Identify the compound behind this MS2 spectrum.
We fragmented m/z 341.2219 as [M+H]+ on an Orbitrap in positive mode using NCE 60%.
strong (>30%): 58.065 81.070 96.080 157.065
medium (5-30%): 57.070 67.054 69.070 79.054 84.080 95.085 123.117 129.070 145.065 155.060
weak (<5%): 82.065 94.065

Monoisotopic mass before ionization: 340.2151
Elemental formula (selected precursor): C21H29N2O2+
For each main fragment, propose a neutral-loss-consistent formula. 157.065 C11H9O+, 123.117 C9H15+, 96.080 C6H10N+, 81.070 C6H9+, 58.065 C3H8N+
Looking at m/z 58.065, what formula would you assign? C3H8N+
Identify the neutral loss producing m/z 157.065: C10H20N2O
Fingerprint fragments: 84.080 = tetrahydropyridinium (piperidine type)
What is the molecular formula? C21H28N2O2
Sum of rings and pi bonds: 9
functional_groups: amide, secondary amine, benzene ring, piperidine
Write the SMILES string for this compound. CC1(C)CC(NC(=O)COc2ccc3ccccc3c2)CC(C)(C)N1
